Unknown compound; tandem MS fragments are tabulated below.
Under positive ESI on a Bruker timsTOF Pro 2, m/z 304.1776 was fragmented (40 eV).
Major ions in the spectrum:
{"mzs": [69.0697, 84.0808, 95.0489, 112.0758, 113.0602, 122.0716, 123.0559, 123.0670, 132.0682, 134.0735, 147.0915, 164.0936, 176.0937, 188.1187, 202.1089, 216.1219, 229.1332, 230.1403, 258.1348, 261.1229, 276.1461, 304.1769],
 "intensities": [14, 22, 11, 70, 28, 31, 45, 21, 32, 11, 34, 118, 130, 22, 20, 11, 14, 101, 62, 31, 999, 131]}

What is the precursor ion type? [M+H]+
What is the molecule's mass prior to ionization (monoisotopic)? 303.1695
Annotated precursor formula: C15H22N5O2+
For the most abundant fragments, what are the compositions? 276.1461 C13H18N5O2+; 176.0937 C8H10N5+; 164.0936 C7H10N5+
What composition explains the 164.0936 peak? C7H10N5+
What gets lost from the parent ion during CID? C2H4 (ethylene) to 276.1461
Identify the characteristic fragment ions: 84.0808 = tetrahydropyridinium (piperidine type)
Neutral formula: C15H21N5O2
Hydrogen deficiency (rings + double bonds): 8
Structural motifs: ester; aniline nitrogen; piperidine; pyrimidine
SMILES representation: CCOC(=O)C1CCN(c2cc(CC)nc3ncnn23)CC1
